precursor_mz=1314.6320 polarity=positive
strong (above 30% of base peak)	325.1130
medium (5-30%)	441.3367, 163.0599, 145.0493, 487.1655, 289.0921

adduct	[M+NH4]+
neutral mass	1296.5986
formula	C60H96O30
fragments	325.1130 C12H21O10+, 289.0921 C12H17O8+, 163.0599 C6H11O5+, 145.0493 C6H9O4+
smiles	CC1(C)CCC2(C(=O)OC3OC(COC4OC(CO)C(O)C(O)C4OC4OC(CO)C(O)C(O)C4O)C(O)C(OC4OC(CO)C(O)C(O)C4O)C3O)CCC3(C)C(=CCC4C5(C)CCC(O)C(C)(C(=O)OC6OC(CO)C(O)C(O)C6O)C5CCC43C)C2C1
main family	Caryophyllaceae
instrument	Orbitrap ID-X
collision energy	NCE 15%
